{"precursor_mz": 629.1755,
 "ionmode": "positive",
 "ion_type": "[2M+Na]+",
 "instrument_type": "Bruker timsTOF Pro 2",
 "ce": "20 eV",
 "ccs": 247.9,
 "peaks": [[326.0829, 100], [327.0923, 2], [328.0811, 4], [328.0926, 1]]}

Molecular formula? C16H17NO3S.
